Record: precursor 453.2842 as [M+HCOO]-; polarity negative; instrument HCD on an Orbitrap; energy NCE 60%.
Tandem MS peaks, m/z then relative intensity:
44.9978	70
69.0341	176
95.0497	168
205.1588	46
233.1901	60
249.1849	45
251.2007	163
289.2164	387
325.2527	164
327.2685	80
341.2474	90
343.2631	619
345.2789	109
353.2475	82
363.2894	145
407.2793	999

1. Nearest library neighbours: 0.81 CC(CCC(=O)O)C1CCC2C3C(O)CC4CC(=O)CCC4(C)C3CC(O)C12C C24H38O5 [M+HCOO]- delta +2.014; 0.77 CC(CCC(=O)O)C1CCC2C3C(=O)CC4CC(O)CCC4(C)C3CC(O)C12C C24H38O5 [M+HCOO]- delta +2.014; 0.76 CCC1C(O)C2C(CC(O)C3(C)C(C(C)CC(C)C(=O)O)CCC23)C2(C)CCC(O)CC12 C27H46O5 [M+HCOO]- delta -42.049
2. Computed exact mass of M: 408.2876
3. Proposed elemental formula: C24H40O5
4. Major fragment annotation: 407.2793 C24H39O5-; 343.2631 C23H35O2-; 289.2164 C19H29O2-; 95.0497 C6H7O-; 69.0341 C4H5O-
5. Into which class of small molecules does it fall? Steroids and steroid derivatives / Bile acids, alcohols and derivatives
6. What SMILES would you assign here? CC(CCC(=O)O)C1CCC2C3C(O)CC4CC(O)CCC4(C)C3CC(O)C12C
7. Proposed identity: cholic acid
8. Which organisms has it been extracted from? Homo sapiens, Caenorhabditis elegans
